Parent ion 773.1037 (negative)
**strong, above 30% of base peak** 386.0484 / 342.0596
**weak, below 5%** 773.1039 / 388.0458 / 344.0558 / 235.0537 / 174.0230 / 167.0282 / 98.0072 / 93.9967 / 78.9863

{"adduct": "[2M-H]-", "formula": "C14H17N3O6S2", "precursor_ion": "C28H33N6O12S4-", "rdbe": "8", "smiles": "Cc1nc(C(C)NC(=O)c2ccc(CNS(C)(=O)=O)o2)sc1C(=O)O", "instrument": "Bruker timsTOF Pro 2", "collision_energy": "stepped 20/40/60 eV", "ccs": "256.2"}
